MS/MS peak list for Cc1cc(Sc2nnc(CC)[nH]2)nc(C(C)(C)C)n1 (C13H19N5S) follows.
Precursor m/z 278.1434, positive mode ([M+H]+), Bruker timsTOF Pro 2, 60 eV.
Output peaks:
s, >30% at m/z 108.0559,109.0763,133.0765 [C8H9N2+],135.0818,139.1233,150.1033,161.0826,165.0488 [C8H9N2S+],175.0982.
m, 5-30% at m/z 82.0526,106.0655,176.1049.
CCS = 171.4
